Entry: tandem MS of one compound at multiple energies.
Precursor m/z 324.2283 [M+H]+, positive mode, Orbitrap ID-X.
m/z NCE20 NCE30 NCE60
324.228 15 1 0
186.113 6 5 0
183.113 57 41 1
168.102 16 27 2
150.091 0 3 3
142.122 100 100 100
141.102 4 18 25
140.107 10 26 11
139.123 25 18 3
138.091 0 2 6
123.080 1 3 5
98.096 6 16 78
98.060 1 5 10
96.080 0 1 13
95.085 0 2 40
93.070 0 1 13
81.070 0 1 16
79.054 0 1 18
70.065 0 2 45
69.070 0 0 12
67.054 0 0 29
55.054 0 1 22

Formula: C17H29N3O3
Smiles: CC(=O)N1CCC(NC(=O)N2CCC(C3CCOC3)C2)C(C)C1
